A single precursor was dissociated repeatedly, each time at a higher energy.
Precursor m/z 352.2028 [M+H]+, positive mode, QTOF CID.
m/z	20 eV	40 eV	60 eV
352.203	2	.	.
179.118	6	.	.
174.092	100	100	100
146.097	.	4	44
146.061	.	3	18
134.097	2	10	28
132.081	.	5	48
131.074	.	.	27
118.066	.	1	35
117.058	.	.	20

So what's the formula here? C21H25N3O2. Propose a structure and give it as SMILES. CCCC(C(=O)NC(C)c1ccc2c(c1)CCC(=O)N2)c1ccccn1.
